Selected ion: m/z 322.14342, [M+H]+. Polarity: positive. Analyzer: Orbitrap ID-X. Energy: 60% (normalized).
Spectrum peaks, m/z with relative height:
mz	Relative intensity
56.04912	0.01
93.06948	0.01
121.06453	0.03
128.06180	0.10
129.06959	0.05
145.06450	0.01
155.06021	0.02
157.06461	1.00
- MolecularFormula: C20H19NO3
- Which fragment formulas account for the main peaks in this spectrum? 157.06461 C11H9O+; 129.06959 C10H9+; 128.06180 C10H8+
- Predicted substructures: amide, benzene ring, furan
- Structure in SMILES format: C(NC(=O)C(C)Oc1ccccc1)c1ccc(-c2ccoc2)cc1
